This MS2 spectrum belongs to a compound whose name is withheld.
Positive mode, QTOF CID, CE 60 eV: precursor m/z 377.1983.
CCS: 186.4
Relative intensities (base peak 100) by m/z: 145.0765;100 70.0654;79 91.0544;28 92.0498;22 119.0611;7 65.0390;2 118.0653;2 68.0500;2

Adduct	[M+H]+
Formula	C22H24N4O2
Smiles	c1ccc(CC(=O)N2CCCC2C(=O)NC(C)c2nc3ccccc3[nH]2)cc1
